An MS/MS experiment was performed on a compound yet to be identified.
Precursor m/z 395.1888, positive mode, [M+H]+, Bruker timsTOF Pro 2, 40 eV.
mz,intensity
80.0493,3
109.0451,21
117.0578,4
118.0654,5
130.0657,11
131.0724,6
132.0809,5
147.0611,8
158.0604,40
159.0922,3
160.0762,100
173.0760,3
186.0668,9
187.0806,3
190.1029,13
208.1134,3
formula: C22H23FN4O2
smiles: Cc1ccc(-n2cc(C(=O)N3CCC(O)(Cc4ccc(F)cc4)CC3)nn2)cc1
name: 4-[(4-fluorophenyl)methyl]-1-[1-(4-methylphenyl)-1H-1,2,3-triazole-4-carbonyl]piperidin-4-ol
